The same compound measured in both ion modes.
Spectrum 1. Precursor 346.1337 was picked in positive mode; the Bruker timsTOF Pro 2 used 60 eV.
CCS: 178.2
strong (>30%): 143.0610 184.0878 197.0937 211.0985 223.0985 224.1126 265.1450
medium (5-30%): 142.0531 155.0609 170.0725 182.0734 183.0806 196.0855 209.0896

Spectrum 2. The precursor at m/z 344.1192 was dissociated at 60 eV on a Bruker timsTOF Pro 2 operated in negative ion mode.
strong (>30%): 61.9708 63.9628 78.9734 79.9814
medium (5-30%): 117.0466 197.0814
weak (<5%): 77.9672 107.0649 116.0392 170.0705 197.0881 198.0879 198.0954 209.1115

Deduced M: 345.1264 from 346.1337 as [M+H]+; 345.1265 from 344.1192 as [M-H]-.
Composition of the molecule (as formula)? C16H19N5O2S
Determine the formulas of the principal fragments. from the [M+H]+ precursor, 265.1450 C16H17N4+; 223.0985 C13H11N4+; 211.0985 C12H11N4+; 184.0878 C11H10N3+; 170.0725 C10H8N3+
Enter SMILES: Cc1cc2nc(N3CCC(S(N)(=O)=O)CC3)c3ccccc3n2n1
